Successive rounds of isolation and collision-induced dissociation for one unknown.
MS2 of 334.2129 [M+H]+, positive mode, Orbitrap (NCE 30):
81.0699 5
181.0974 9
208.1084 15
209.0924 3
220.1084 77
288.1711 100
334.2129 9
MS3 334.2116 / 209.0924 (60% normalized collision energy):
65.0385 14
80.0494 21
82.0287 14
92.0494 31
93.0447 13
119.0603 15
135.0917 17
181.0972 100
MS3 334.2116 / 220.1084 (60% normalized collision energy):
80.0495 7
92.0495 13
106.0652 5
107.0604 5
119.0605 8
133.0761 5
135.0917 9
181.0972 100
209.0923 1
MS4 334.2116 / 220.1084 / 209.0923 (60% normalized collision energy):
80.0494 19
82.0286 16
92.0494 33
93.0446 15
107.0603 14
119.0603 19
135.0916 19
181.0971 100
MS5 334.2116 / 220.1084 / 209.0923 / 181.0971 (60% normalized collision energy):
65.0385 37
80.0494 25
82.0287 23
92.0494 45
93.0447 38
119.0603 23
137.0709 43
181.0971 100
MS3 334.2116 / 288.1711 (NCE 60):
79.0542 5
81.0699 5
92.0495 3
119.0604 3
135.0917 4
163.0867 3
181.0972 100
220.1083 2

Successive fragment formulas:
C18H28N3O3+, minus C7H14O gives C11H14N3O2+
C18H28N3O3+, minus C2H6O gives C16H22N3O2+
1. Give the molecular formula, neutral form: C18H27N3O3
2. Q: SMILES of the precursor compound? CCOC1(C)CCN(C(=O)c2cc(N3CCOCC3)ccn2)CC1
